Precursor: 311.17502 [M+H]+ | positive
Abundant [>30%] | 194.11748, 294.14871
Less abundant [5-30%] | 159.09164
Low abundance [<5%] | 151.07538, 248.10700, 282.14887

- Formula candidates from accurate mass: C16H26ClF3 (+0.7 ppm), C11H26N4O4S (+0.9 ppm), C19H22N2O2 (-1.2 ppm); 13 CHNOPSFCl formulas within 5 ppm
- Neutral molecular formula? C19H22N2O2
- Which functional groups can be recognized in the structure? methoxy, primary amine, benzene ring, indole
- Identify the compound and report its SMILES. CCOc1ccc(C(CN)c2c[nH]c3ccccc23)cc1OC
- Which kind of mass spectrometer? Orbitrap ID-X
- Which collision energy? 15% (normalized)
